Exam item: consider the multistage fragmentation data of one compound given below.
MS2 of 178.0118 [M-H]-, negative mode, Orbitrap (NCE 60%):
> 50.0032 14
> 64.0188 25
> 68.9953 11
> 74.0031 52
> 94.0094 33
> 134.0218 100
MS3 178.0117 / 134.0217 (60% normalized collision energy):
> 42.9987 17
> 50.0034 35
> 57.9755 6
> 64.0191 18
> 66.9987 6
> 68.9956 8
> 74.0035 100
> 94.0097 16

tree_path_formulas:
C6H3F3NO2-, minus CO2 gives C5H3F3N-
formula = C6H4F3NO2
smiles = FC(F)(F)c1cc(C(=O)O)c[nH]1
